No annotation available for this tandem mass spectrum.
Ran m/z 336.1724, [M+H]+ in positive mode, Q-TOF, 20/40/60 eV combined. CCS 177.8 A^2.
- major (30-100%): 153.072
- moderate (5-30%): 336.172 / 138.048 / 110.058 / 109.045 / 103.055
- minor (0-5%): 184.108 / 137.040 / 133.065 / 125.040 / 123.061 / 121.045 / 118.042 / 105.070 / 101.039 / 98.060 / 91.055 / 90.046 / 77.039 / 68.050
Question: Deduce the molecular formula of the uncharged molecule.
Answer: C17H22FN3O3
Question: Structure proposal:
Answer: COc1ccc(C(C)NC(=O)N(C)Cc2c(C)noc2C)cc1F
